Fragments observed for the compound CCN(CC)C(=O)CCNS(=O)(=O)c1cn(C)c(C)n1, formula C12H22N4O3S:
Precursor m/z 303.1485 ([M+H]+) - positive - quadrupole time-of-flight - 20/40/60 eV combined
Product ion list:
<mz_array>74.0970 95.0610 97.0766 100.0762 128.1075 159.0231 176.0497 177.0378 188.0496 207.0806 230.0602 303.1492</mz_array>
<intensity_array>6 9 32 4 17 82 100 24 13 9 18 79</intensity_array>
<ion>"C4H12N+" "C5H7N2+" "C5H9N2+" "C5H10NO+" "C7H14NO+" "C5H7N2O2S+" "C5H10N3O2S+" "" "C6H10N3O2S+" "C7H15N2O3S+" "C8H12N3O3S+" "C12H23N4O3S+"</ion>
Ion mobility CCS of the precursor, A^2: 166.2
